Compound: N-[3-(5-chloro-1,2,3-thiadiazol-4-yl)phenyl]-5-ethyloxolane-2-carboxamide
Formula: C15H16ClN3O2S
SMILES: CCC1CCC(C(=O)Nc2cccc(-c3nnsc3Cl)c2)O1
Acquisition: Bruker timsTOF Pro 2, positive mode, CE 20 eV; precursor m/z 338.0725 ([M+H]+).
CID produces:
99.081 / 1000 = C6H11O+; 81.070 / 735 = C6H9+; 183.999 / 189; 310.067 / 184; 292.056 / 148; 212.005 / 94 = C8H7ClN3S+; 209.978 / 59; 79.055 / 50 = C6H7+; 238.009 / 35; 338.074 / 33 = C15H17ClN3O2S+
CCS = 181.9
